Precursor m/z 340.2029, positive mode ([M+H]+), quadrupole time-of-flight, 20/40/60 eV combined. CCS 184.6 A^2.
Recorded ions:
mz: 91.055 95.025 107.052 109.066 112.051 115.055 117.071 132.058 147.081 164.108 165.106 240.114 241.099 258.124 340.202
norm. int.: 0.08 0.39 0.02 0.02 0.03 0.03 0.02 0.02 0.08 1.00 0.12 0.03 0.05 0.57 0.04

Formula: C20H25N3O2. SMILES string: COc1cccc(C2(NC(=O)c3ccn(C4CCCCC4)n3)CC2)c1.
